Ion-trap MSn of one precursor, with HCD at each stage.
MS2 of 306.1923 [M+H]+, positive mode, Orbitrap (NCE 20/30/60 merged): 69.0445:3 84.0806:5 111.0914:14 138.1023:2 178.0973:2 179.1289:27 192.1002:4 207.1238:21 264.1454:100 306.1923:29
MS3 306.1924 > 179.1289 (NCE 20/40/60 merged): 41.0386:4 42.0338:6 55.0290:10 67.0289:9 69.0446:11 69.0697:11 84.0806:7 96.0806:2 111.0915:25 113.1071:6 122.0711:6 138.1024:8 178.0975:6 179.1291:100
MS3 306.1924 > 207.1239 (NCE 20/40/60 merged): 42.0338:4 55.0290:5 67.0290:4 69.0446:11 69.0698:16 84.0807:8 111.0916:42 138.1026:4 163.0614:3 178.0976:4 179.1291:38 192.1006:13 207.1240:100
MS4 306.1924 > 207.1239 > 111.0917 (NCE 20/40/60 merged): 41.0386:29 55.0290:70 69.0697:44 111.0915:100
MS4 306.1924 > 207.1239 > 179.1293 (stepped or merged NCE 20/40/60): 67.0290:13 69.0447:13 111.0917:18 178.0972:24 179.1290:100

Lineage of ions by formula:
C15H24N5O2+ -(C6H9NO2)-> C9H15N4+
Formula	C15H23N5O2
Name	7-isopropyl-1,3-dimethyl-8-(1-piperidinyl)-3,7-dihydro-1H-purine-2,6-dione
Smiles	CC(C)n1c(N2CCCCC2)nc2c1c(=O)n(C)c(=O)n2C
